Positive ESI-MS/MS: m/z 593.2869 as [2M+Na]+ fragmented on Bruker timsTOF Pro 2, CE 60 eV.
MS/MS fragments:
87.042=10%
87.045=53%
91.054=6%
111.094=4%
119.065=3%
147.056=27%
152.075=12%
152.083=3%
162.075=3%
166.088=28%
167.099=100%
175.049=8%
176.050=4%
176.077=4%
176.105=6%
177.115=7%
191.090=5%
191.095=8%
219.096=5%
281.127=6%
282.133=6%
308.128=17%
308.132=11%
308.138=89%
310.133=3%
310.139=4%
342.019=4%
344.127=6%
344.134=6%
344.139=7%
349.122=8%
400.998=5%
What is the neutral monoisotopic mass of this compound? 285.1477. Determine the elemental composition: C16H19N3O2. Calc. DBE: 9. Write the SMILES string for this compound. O(C)c1ccc(CC2CCN(C(=O)c3cc[nH]n3)C2)cc1.
